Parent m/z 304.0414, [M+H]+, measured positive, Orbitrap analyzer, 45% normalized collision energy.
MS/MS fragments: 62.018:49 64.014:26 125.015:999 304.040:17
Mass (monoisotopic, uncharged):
303.0345
Candidate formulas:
C13H9F4NOS (+0.1 ppm), C13H10ClN5S (-1.4 ppm), C9H11FN5O2PS (-4.6 ppm); 32 CHNOPSFCl formulas within 5 ppm
Chemical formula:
C13H10ClN5S
Substructure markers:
125.015 = chlorobenzyl
Output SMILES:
S(c1ccc(N)cc1Cl)c1nnnn1-c1ccccc1
